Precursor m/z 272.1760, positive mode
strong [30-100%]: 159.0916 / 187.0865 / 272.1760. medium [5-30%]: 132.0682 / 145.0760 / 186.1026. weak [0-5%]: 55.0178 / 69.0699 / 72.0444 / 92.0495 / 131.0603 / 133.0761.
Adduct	[M+H]+
Formula	C16H21N3O
Fragments	187.0865 C11H11N2O+, 186.1026 C11H12N3+, 159.0916 C10H11N2+
Groups	amide; benzene ring; imidazole
Smiles	O=C(CCCc1nc2ccccc2[nH]1)NC1CCCC1
Instrument	Orbitrap ID-X
Collision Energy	stepped or merged NCE 20/30/60
